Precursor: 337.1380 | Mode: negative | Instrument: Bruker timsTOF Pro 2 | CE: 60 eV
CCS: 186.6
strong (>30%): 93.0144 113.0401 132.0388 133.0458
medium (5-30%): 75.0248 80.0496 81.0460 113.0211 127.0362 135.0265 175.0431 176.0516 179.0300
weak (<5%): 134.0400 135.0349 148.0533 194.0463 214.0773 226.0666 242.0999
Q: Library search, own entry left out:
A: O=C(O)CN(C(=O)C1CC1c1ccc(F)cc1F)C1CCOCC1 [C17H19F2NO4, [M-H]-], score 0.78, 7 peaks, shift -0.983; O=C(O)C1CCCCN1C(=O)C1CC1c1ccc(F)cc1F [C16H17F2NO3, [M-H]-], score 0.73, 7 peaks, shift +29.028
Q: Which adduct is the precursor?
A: [M-H]-
Q: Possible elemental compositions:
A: C20H22N2OS (0.0 ppm), C17H20F2N2O3 (+3.2 ppm), C11H21F2N6O2P (+6.2 ppm), C14H22ClF3N4 (-9.6 ppm); 52 CHNOPSFCl formulas within 10 ppm
Q: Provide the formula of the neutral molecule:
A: C17H20F2N2O3
Q: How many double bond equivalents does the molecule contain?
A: 8
Q: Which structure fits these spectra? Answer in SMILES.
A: CC1(NCC(=O)O)CCN(C(=O)C2CC2c2ccc(F)cc2F)C1
